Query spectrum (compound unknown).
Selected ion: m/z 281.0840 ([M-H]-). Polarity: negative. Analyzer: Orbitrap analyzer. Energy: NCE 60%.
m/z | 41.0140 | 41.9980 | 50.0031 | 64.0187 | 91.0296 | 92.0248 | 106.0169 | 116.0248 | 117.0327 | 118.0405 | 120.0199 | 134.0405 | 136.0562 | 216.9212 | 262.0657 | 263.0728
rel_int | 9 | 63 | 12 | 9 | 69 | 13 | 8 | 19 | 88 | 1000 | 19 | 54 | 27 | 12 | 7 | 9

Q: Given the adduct [M-H]-, what is the neutral mass? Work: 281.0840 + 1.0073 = 282.0913 Da.
19 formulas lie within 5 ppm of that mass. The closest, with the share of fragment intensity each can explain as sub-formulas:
C15H11FN4O -1.5 ppm, 99%
C10H11F5N4 +3.2 ppm, 90%
C8H8F2N10 +4.0 ppm, 92%
C10H14N6O2S +4.9 ppm, 92%
Since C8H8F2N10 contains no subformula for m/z 41.9980, and C15H11FN4O yields CNO-, the latter is preferred.
Final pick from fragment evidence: C15H11FN4O, at -1.5 ppm, RDBE 12.
Fragment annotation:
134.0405 C8H5FN-, loss of C7H5N3O
118.0405 C6H4N3-, loss of C9H6FNO
117.0327 C6H3N3-, loss of C9H7FNO
41.9980 CNO-, loss of C14H10FN3; cyanate
Structural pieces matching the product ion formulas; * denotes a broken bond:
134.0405 *N1CCc2ccc(F)cc21
118.0405 *c1ccnc2nc[nH]c12
117.0327 *c1ccnc2nc[nH]c12
Compound: O=C(c1ccnc2nc[nH]c12)N1CCc2ccc(F)cc21; Formula: C15H11FN4O
